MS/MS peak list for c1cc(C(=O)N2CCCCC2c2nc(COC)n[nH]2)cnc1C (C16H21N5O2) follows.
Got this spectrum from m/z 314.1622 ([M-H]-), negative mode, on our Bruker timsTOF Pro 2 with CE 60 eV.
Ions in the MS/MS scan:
178.098(22) 162.067(14) 151.075(18) 148.088(11)(C8H10N3-) 147.080(18) 146.073(12)(C8H8N3-) 146.034(6) 132.057(34)(C7H6N3-) 122.074(6)(C6H8N3-) 121.064(9) 120.055(15) 117.044(7) 108.056(10)(C5H6N3-) 106.068(7) 106.042(6)(C5H4N3-) 103.042(12)(C7H5N-) 95.049(14) 94.040(6) 92.050(100)(C6H6N-) 66.034(9)(C4H4N-)
CCS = 180.2
